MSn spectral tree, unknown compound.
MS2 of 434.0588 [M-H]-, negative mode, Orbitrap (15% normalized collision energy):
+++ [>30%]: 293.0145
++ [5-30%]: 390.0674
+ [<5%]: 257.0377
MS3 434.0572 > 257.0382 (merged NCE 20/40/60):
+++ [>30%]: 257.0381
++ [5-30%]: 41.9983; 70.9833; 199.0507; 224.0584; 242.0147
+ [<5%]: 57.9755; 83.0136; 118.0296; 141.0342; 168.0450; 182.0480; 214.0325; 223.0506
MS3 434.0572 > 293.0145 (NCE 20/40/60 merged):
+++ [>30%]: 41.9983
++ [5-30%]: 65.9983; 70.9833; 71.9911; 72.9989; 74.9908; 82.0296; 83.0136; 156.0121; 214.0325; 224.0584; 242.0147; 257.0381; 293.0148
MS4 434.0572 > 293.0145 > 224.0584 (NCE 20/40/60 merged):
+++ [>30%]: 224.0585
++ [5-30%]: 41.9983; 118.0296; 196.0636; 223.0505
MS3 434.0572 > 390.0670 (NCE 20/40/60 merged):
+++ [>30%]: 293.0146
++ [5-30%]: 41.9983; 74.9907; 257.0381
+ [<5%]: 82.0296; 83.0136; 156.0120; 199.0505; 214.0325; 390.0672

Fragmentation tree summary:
C19H17ClN3O5S- -(C6H7NO3)-> C13H10ClN2O2S- -(ClH2S)-> C13H8N2O2-
C19H17ClN3O5S- -(CO2)-> C18H17ClN3O3S-
What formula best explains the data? C19H18ClN3O5S
Molecular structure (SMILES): Cc1onc(-c2ccccc2Cl)c1C(=O)NC1C(=O)N2C1SC(C)(C)C2C(=O)O
Compound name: cloxacillin
